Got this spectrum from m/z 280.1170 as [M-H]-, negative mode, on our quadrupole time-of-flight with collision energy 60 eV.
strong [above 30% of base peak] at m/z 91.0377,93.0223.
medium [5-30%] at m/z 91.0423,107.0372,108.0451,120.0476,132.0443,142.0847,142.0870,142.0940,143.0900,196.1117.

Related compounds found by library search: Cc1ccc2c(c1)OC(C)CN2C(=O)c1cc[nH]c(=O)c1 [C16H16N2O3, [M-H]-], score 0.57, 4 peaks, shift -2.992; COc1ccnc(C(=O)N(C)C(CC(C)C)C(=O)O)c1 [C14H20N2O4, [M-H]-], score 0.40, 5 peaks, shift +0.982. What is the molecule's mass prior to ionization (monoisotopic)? 281.1239. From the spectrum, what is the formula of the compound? C12H18F3NO3. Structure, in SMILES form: CC(CC(=O)N1CCCCC1CC(=O)O)C(F)(F)F.
